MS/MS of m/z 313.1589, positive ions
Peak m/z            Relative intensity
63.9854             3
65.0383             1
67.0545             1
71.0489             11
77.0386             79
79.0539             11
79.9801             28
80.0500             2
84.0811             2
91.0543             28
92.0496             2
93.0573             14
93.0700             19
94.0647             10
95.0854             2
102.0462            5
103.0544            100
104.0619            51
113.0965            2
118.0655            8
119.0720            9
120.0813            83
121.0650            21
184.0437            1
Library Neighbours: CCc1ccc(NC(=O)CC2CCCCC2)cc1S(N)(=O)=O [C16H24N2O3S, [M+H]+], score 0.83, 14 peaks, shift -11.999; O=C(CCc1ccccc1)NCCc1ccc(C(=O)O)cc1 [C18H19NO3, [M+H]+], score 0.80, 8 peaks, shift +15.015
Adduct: [M+H]+
Neutral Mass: 312.1508
Formula: C15H24N2O3S
Fragments: 121.0650 C8H9O+, 120.0813 C8H10N+, 104.0619 C8H8+, 103.0544 C8H7+, 93.0700 C7H9+, 91.0543 C7H7+, 79.9801 H2NO2S+, 77.0386 C6H5+
Diagnostic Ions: 91.0543 = benzyl/tropylium, 77.0386 = phenyl
Groups: secondary amine, sulfonamide, benzene ring
Smiles: CCC(NC(C)c1ccc(S(N)(=O)=O)cc1)C1CCCO1
Instrument: Bruker timsTOF Pro 2
Collision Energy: 60 eV
Ccs: 178.3
